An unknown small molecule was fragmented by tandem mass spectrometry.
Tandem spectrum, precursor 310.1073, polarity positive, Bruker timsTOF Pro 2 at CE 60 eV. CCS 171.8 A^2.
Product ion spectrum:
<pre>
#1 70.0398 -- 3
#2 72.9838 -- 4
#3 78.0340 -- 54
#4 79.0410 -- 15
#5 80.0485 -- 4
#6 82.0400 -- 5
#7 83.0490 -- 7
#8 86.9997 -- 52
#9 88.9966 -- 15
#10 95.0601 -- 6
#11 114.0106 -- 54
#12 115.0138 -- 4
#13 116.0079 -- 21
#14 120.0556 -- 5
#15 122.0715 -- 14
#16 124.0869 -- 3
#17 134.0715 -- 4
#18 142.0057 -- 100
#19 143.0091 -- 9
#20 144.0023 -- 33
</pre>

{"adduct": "[M+H]+", "formula": "C13H16ClN5O2", "smiles": "Cn1cc(Cl)cc1C(=O)NCC1CCOC1c1ncn[nH]1"}
